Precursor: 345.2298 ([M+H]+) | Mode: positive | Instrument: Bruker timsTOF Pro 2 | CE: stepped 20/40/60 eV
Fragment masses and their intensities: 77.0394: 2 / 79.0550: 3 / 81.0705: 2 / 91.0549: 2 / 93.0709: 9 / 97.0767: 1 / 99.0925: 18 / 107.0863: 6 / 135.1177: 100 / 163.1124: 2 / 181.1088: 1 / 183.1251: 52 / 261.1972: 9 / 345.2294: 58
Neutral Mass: 344.2212
Precursor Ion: C19H29N4O2+
Fragments: 261.1972 C16H25N2O+; 183.1251 C8H15N4O+; 135.1177 C10H15+; 107.0863 C8H11+; 99.0925 C5H11N2+; 93.0709 C7H9+; 79.0550 C6H7+
Formula: C19H28N4O2
Rdbe: 8
Groups: amide; tertiary amine; piperazine
Smiles: N1(C(=O)C2C3CC4CC(C3)CC2C4)CCN(Cc2noc(C)n2)CC1
